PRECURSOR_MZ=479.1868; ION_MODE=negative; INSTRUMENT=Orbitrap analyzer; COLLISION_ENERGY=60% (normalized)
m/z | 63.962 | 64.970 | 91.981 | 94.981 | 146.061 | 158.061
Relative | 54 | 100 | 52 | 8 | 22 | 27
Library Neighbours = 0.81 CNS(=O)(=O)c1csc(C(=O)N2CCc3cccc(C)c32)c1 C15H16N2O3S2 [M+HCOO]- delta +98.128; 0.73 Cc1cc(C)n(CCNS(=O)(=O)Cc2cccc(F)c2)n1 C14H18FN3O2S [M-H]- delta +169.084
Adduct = [M-H]-
Formula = C24H28N6O3S
Fragments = 146.061 C9H8NO-; 91.981 CH2NO2S-; 64.970 HO2S-; 63.962 O2S-
Groups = tertiary amine; aniline nitrogen; sulfonamide; benzene ring; indole; pyrimidine
Name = Sulfatinib
Smiles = Cc1cc2cc(Oc3ccnc(Nc4cccc(CS(=O)(=O)NCCN(C)C)c4)n3)ccc2[nH]1
